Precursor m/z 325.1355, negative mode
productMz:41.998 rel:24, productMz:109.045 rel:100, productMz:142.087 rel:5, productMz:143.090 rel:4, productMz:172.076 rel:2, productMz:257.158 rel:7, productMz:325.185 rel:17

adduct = [M-H]-
neutral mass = 326.1431
formula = C19H19FN2O2
smiles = O=C(Cc1cccc(F)c1)NC1CCC(=O)NC1c1ccccc1
instrument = Orbitrap ID-X
collision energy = NCE 30
